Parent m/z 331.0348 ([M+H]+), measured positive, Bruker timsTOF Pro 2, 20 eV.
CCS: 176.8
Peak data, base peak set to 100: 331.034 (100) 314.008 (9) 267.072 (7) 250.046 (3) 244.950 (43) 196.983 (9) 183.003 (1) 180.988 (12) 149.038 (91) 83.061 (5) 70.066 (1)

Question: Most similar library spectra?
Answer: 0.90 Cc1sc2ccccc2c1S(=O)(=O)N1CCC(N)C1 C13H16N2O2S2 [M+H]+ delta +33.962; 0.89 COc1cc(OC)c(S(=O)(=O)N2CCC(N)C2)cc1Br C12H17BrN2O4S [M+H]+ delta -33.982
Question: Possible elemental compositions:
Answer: C10H8ClFN6O4 (-1.3 ppm), C17H12FO2PS (-1.3 ppm), C13H15ClN2O2S2 (+3.6 ppm), C10H10F4N2O4S (-6.7 ppm); 116 CHNOPSFCl formulas within 10 ppm
Question: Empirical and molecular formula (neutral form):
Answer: C13H15ClN2O2S2
Question: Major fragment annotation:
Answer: 314.008 C13H13ClNO2S2+, 244.950 C9H6ClO2S2+, 180.988 C9H6ClS+, 83.061 C4H7N2+
Question: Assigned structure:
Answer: Cc1sc2ccc(Cl)cc2c1S(=O)(=O)N1CCC(N)C1
